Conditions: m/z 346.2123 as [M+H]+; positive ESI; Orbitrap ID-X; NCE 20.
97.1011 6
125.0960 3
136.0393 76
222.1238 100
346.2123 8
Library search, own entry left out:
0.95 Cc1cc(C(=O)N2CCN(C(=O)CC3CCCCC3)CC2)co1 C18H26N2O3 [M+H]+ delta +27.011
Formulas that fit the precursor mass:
C19H27N3O3 (-0.6 ppm), C10H29FN7O3P (-1.0 ppm), C11H29ClFN7O2 (-1.5 ppm), C14H28ClN7O (+1.8 ppm), C13H28N7O2P (+2.4 ppm); 15 CHNOPSFCl formulas within 5 ppm
Neutral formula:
C19H27N3O3
Write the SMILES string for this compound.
O=C(CC1CCCCC1)N1CCN(C(=O)c2cccnc2OC)CC1
